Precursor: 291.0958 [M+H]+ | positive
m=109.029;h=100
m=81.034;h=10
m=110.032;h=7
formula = C12H13F3N2O3
precursor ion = C12H14F3N2O3+
smiles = c1c(C(=O)N2CC(C(N)=O)C(C(F)(F)F)C2)coc1C
instrument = Bruker timsTOF Pro 2
collision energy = 40 eV
ccs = 156.6
